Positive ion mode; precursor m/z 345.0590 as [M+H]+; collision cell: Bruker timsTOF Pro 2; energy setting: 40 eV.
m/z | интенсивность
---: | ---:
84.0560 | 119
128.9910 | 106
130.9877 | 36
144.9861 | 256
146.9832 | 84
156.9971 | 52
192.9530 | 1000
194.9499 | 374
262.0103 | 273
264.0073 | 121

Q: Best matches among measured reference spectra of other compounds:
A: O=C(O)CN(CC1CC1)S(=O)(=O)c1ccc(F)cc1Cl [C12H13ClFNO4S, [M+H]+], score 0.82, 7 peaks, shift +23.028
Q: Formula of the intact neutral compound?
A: C13H14ClFN4O2S
Q: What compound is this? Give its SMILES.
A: Cn1cnnc1C1CCCN1S(=O)(=O)c1ccc(Cl)cc1F
